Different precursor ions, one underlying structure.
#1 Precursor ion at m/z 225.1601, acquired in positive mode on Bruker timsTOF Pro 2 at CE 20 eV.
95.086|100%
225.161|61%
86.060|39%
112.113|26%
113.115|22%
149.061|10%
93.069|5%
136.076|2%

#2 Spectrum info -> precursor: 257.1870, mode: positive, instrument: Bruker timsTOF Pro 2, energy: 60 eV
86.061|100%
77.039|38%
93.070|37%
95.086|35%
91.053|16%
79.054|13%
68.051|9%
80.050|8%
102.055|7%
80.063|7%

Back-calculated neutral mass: 256.1790 from 225.1601 as [M+H-CH3OH]+, 256.1797 from 257.1870 as [M+H]+.
- What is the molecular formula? C13H24N2O3
- Main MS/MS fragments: from the [M+H-CH3OH]+ precursor, 149.061 C9H9O2+, 112.113 C7H14N+, 95.086 C7H11+, 93.069 C7H9+, 86.060 C4H8NO+
- Inferred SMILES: COC1(C)CC(NC(=O)C2CNCCO2)C1(C)C
